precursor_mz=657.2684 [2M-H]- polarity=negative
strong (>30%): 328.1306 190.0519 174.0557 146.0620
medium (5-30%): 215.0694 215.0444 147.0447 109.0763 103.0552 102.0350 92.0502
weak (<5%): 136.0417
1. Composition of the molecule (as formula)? C17H19N3O4
2. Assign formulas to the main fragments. 328.1306 C17H18N3O4-, 190.0519 C10H8NO3-, 174.0557 C10H8NO2-, 147.0447 C9H7O2-, 146.0620 C9H8NO-, 109.0763 C6H9N2-, 102.0350 C7H4N-, 92.0502 C6H6N-
3. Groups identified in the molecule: carboxylic acid, amide, benzene ring
4. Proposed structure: O=C(CCc1nc(C2CCCC2)no1)Nc1ccc(C(=O)O)cc1
5. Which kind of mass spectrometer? Bruker timsTOF Pro 2
6. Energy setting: 60 eV
7. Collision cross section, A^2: 265.1
